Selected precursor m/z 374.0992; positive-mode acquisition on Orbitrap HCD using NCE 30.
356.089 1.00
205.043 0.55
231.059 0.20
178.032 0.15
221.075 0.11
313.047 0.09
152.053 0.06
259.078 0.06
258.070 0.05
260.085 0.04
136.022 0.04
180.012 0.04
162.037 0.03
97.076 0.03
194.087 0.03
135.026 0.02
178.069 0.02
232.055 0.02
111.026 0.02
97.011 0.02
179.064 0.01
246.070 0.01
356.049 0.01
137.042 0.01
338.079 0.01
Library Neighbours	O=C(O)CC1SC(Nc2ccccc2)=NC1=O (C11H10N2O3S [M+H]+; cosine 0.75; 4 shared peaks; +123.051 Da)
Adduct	[M+H]+
Formula	C18H19N3O2S2
Fragments	356.089 C18H18N3OS2+, 313.047 C16H13N2OS2+, 258.070 C13H12N3OS+, 231.059 C12H11N2OS+, 221.075 C11H13N2OS+, 205.043 C10H9N2OS+, 178.032 C9H8NOS+, 152.053 C8H10NS+
Rdbe	11
Smiles	O=C(c1nc2ccccc2s1)N1CCN(CC(O)c2cccs2)CC1
